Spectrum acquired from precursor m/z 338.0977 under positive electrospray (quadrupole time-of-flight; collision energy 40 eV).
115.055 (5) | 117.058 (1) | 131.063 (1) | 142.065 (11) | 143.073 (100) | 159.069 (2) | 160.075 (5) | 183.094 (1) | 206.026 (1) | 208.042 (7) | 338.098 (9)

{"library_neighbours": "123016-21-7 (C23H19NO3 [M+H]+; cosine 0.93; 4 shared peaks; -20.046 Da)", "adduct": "[M+H]+", "formula": "C15H16FN3O3S", "rdbe": "9", "smiles": "O=S(=O)(c1ccc(C)c2ncccc12)N1CC(F)CC1C(N)=O", "name": "(2S,4R)-4-fluoro-1-[(8-methylquinolin-5-yl)sulfonyl]pyrrolidine-2-carboxamide"}
